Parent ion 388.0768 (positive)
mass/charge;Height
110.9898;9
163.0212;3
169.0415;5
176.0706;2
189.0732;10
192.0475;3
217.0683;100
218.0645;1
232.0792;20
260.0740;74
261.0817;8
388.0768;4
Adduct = [M+H-H2O]+
Formula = C20H20ClNO4S
Fragments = 261.0817 C14H15NO2S+, 260.0740 C14H14NO2S+, 232.0792 C13H14NOS+
Groups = amide; alcohol; benzene ring; furan; thiophene; aryl chloride
Smiles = CC(C)(Oc1ccc(Cl)cc1)C(=O)NCC(O)c1ccc(-c2ccsc2)o1
Instrument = Orbitrap ID-X
Collision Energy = NCE 15
